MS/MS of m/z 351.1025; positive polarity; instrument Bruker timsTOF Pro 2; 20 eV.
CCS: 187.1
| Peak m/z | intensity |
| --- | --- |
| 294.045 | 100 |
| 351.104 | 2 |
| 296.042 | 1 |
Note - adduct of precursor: [M+H]+
Write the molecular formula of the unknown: C16H16ClFN4O2
Translate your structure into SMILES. O=C(Nc1ccc(Cl)c(C(=O)NC2CC2)c1)c1cnn(CCF)c1
